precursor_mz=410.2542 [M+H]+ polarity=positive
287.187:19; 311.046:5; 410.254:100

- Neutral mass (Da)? 409.2478
- MolecularFormula: C23H31N5O2
- Which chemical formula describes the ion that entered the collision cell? C23H32N5O2+
- Main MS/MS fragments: 287.187 C16H23N4O+
- Known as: 1-[2-(AZEPAN-1-YL)PYRIMIDIN-5-YL]-N-(2-METHOXYPHENYL)PIPERIDINE-4-CARBOXAMIDE
- In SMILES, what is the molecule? C1CC(C(=O)Nc2ccccc2OC)CCN1c1cnc(N2CCCCCC2)nc1
- Instrument: Orbitrap ID-X
- Collision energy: NCE 20%
